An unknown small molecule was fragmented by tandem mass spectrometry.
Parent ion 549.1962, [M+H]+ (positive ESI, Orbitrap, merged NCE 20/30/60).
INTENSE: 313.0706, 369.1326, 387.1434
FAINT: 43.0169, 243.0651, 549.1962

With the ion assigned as [M+H]+, the free molecule has mass 549.1962 - 1.0073 = 548.1889.
Searched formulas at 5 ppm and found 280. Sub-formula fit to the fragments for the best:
C25H28N10OS2 0.0 ppm, 99%
C32H25F5N2O +0.4 ppm, 99%
C27H32O12 -0.8 ppm, 99%
Fragment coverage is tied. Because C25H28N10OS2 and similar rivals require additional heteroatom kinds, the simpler C27H32O12 is chosen (-0.8 ppm; RDBE 12).
Breaking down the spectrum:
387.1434 C21H23O7+, loss of an anhydrohexose (C6H10O5)
369.1326 C21H21O6+, loss of a hexose (C6H12O6)
313.0706 C17H13O6+, loss of C10H20O6
These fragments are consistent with Maohuoside A, C27H32O12 (c1cc(-c2oc3c(CCC(C)(C)O)c(OC4OC(CO)C(O)C(O)C4O)cc(O)c3c(=O)c2O)ccc1OC).
No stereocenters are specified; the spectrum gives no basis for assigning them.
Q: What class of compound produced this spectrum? Phenylpropanoids and polyketides / Flavonoids
